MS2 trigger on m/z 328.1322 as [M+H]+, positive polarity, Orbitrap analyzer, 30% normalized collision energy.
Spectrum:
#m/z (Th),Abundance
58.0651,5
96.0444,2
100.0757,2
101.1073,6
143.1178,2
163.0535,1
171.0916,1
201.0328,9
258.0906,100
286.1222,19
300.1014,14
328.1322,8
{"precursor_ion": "C14H22N3O4S+", "formula": "C14H21N3O4S", "rdbe": "6", "smiles": "CCOc1ccncc1S(=O)(=O)N1CCCN(C(C)=O)CC1", "name": "1-{4-[(4-ethoxypyridin-3-yl)sulfonyl]-1,4-diazepan-1-yl}ethan-1-one"}
